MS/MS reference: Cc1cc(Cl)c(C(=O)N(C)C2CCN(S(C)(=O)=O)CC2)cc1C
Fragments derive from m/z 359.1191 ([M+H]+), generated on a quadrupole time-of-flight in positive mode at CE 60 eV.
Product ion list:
[77.0392, 22] <C6H5+>
[78.0468, 4] <C6H6+>
[84.0817, 14] <C5H10N+>
[102.0482, 4]
[103.0551, 64] <C8H7+>
[104.0626, 18] <C8H8+>
[108.0127, 2] <C2H6NO2S+>
[139.0316, 71] <C8H8Cl+>
[167.0274, 100] <C7H7N2OS+>
Ion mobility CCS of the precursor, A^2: 184.7
